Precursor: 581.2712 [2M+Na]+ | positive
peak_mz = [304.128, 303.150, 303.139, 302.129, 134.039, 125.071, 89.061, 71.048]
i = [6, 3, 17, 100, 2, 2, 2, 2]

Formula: C14H21N3OS
Smiles: CC1CN(C(=O)c2[nH]nc3c2CCCC3)CC(C)S1
Instrument: Bruker timsTOF Pro 2
Collision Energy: 60 eV
Ccs: 244.6
